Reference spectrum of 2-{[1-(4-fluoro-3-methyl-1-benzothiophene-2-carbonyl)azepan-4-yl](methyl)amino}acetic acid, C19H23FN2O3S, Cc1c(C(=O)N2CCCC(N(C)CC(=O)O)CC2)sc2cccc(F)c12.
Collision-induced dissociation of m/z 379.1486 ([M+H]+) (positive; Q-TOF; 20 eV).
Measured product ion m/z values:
379.149: 669 = C19H24FN2O3S+; 292.100: 76; 290.101: 1000 = C16H17FNOS+; 193.013: 360 = C10H6FOS+
Ion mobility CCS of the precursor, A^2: 185.9
